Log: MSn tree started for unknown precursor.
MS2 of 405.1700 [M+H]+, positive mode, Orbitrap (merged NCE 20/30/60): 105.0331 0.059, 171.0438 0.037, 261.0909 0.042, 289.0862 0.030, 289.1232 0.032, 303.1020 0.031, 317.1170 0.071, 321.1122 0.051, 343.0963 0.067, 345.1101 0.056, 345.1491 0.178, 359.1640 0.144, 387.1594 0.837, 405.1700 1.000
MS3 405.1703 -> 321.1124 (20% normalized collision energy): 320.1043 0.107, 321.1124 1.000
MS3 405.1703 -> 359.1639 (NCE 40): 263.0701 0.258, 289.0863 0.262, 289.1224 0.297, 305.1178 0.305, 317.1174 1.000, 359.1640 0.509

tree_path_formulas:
C25H25O5+ -(C5H8O)-> C20H17O4+
C25H25O5+ -(CH2O2)-> C24H23O3+
{"formula": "C25H24O5", "smiles": "O1c2c(C(=O)C(C)CC)c(O)c3c(-c4ccccc4)cc(=O)oc3c2C=CC1(C)C", "name": "MAB5"}
